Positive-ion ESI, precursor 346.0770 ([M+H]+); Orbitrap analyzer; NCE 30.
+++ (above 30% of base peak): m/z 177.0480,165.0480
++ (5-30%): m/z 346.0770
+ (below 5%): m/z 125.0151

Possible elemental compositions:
C11H17F2NO7S (+1.0 ppm), C17H16ClN3OS (-1.6 ppm), C13H17FN3O3PS (-4.4 ppm); 47 CHNOPSFCl formulas within 5 ppm
Elemental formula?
C17H16ClN3OS
How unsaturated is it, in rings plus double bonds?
11
Which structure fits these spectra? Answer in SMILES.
Cn1nc(-c2cccs2)cc1CNC(=O)Cc1ccccc1Cl
